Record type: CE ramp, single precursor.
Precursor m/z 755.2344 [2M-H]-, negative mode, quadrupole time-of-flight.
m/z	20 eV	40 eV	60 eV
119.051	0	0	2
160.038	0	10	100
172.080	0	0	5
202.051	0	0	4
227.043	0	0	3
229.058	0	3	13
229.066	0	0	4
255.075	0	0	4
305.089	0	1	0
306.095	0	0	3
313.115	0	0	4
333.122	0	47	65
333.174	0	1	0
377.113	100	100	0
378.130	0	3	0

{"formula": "C19H17F3N2O3", "name": "(5S)-1-[2-methyl-6-(trifluoromethyl)pyridine-3-carbonyl]-5-phenylpyrrolidine-2-carboxylic acid", "smiles": "Cc1nc(C(F)(F)F)ccc1C(=O)N1C(C(=O)O)CCC1c1ccccc1"}
